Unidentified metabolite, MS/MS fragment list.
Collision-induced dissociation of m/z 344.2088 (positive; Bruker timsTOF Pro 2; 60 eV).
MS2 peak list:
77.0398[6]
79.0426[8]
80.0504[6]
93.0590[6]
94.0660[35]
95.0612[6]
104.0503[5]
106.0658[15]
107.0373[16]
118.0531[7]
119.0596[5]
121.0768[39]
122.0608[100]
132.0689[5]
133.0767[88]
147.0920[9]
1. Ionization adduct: [M+H]+
2. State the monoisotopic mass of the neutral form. 343.2008
3. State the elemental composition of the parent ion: C18H26N5O2+
4. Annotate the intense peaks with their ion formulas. 133.0767 C8H9N2+, 122.0608 C7H8NO+, 121.0768 C7H9N2+
5. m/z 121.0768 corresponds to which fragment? C7H9N2+
6. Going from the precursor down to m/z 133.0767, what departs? C10H17N3O2
7. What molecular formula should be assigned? C18H25N5O2
8. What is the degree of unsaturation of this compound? 9
9. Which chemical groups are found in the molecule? amide; lactam; pyrazole
10. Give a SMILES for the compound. CCc1[nH]ccc1C(=O)NCC1CCC(=O)N(C)C1c1cnn(C)c1
